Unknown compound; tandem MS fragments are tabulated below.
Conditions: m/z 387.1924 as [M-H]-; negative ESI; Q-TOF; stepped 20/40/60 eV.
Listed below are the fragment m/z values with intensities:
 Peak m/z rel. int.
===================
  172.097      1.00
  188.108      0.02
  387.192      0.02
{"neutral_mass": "388.1998", "precursor_ion": "C21H27N2O5-", "fragments": "172.097 C8H14NO3-", "formula": "C21H28N2O5", "groups": "carboxylic acid, amide, lactam, benzene ring", "smiles": "Cc1ccc(N2CCC(C(=O)N(CCC(=O)O)C3CCOCC3)C2=O)cc1C"}
